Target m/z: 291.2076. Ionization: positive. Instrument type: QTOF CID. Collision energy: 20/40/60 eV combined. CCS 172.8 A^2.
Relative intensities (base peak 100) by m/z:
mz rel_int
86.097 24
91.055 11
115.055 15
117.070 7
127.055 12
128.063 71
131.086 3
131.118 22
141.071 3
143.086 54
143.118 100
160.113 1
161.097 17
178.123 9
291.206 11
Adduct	[M+H]+
Precursor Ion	C17H27N2O2+
Fragments	143.118 C7H15N2O+, 143.086 C11H11+, 131.118 C6H15N2O+, 128.063 C10H8+, 86.097 C5H12N+
Formula	C17H26N2O2
Smiles	C1(CNC(=O)NC(CC)CC)CCOC1c1ccccc1
